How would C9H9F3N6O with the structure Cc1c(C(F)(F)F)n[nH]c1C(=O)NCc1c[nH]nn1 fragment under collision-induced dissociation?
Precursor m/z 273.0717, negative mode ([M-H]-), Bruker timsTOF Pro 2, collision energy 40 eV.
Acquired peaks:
149.0333 (100, C5H4F3N2-), 129.0272 (47, C5H3F2N2-), 109.0206 (22, C5H2FN2-), 192.0395 (12, C6H5F3N3O-), 79.0300 (10, C4H3N2-), 192.0315 (2)
CCS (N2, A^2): 162.8
